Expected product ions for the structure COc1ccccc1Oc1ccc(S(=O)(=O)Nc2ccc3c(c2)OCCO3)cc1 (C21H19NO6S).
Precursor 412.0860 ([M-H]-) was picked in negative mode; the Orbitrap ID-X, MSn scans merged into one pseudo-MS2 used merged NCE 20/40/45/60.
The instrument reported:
108.022 13;
118.030 100;
123.045 29;
181.992 20;
184.053 10;
185.048 7;
199.076 8;
263.038 27;
340.028 11;
344.033 46;
356.060 31;
384.056 55;
412.085 73
